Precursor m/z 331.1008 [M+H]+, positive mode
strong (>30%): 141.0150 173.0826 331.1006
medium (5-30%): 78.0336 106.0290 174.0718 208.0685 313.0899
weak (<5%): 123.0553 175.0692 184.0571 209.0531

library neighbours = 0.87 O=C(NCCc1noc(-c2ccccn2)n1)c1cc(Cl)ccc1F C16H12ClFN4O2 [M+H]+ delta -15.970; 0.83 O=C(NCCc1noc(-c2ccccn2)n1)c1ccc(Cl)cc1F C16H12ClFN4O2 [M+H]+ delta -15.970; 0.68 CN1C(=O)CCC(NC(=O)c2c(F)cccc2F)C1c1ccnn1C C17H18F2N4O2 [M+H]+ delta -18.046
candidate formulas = C9H12F2N10S (0.0 ppm), C16H12F2N4O2 (+2.1 ppm), C12H20F2O6S (-4.1 ppm), C19H19FS2 (+7.0 ppm); 75 CHNOPSFCl formulas within 10 ppm
formula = C16H12F2N4O2
neutral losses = H2O (water) to 313.0899
smiles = O=C(NCCc1noc(-c2ccccn2)n1)c1cccc(F)c1F
instrument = Bruker timsTOF Pro 2
collision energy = 20 eV
ccs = 169.2
